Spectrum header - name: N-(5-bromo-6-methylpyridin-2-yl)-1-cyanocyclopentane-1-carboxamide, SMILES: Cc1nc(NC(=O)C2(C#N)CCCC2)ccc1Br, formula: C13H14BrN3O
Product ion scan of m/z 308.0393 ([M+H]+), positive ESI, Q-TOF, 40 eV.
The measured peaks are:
#M/Z I Annotation
90.0345 4 C6H4N+
91.0425 4 C6H5N+
94.0661 4 C6H8N+
142.9501 19
169.9603 97 C6H5BrN+
185.9795 3 C6H7BrN2+
186.9871 3 C6H8BrN2+
187.9708 5
196.9718 3 C7H6BrN2+
211.9819 12
212.9662 100 C7H6BrN2O+
263.0188 3 C12H12BrN2+
290.0289 6 C13H13BrN3+
308.0411 5 C13H15BrN3O+
Ion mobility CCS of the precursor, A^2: 165.5
